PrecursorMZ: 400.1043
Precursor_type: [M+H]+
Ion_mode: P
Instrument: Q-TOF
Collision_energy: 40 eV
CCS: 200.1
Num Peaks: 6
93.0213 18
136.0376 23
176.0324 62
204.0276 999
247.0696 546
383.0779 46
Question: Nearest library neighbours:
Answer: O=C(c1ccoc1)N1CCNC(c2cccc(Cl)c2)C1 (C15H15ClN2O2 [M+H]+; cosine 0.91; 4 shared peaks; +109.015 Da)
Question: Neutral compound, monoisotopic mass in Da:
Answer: 399.0961
Question: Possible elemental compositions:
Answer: C18H17ClF3N3O2 (+2.2 ppm), C12H22ClN5O6S (-2.3 ppm), C16H22ClN5OS2 (+4.0 ppm), C14H18N5O7P (+6.6 ppm), C16H16ClF6N3 (+8.3 ppm); 174 CHNOPSFCl formulas within 10 ppm
Question: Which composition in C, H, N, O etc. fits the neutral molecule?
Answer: C18H17ClF3N3O2
Question: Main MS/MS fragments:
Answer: 383.0779 C18H15ClF3N2O2+; 204.0276 C8H5F3NO2+; 176.0324 C7H5F3NO+
Question: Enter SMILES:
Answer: O=C(c1ccc(OCC(F)(F)F)nc1)N1CCNCC1c1cccc(Cl)c1
Question: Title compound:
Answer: 2-(3-chlorophenyl)-1-[6-(2,2,2-trifluoroethoxy)pyridine-3-carbonyl]piperazine
